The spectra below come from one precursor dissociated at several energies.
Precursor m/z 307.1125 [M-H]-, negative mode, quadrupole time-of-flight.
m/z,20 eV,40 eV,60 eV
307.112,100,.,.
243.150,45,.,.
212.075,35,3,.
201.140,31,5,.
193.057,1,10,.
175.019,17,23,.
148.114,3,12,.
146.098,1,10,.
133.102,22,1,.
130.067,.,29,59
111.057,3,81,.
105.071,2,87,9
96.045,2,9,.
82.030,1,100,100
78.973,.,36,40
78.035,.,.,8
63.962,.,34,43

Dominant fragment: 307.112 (C15H19N2O3S-) at low energy, 82.030 (C4H4NO-) at high energy.
Which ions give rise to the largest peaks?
212.075 C10H14NO2S-, 193.057 C10H11NOS-, 175.019 C5H7N2O3S-, 148.114 C10H14N-, 133.102 C10H13-, 130.067 C9H8N-, 105.071 C8H9-, 82.030 C4H4NO-
Which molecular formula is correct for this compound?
C15H20N2O3S
Give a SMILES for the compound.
Cc1cc(CS(=O)(=O)NC(C)c2c(C)cccc2C)no1
